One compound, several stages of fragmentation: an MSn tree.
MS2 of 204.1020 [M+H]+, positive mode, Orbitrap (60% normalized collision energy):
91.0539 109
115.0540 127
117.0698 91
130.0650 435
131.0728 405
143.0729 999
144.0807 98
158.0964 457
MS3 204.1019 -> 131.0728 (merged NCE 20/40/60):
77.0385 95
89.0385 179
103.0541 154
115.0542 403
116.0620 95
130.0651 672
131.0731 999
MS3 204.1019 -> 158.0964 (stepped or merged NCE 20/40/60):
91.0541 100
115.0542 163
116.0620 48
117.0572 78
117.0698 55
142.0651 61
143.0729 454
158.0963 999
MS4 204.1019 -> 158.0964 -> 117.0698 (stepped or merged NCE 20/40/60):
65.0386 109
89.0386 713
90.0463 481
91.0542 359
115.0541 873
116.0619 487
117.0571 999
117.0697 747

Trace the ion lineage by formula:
C12H14NO2+ -(C3H5O2)-> C9H9N+
C12H14NO2+ -(CH2O2)-> C11H12N+ -(C2H3N)-> C9H9+
Neutral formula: C12H13NO2. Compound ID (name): 2-(1-methyl-1H-indol-3-yl)propanoic acid. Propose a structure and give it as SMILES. C(C)(C(=O)O)c1cn(C)c2ccccc12.
